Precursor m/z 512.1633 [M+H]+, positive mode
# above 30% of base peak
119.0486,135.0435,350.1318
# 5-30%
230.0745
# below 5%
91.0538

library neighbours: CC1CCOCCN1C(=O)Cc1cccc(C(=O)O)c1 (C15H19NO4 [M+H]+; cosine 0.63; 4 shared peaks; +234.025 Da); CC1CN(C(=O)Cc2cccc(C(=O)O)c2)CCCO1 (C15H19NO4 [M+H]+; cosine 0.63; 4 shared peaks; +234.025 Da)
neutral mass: 511.1566
formula: C29H25N3O4S
precursor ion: C29H26N3O4S+
fragments: 350.1318 C20H20N3OS+, 230.0745 C12H12N3S+, 135.0435 C8H7O2+, 119.0486 C8H7O+
smiles: Cc1ccccc1C(=O)N1CCc2cc(-c3nc(NC(=O)Cc4ccc5c(c4)OCO5)sc3C)ccc21
instrument: Orbitrap ID-X
collision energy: NCE 45
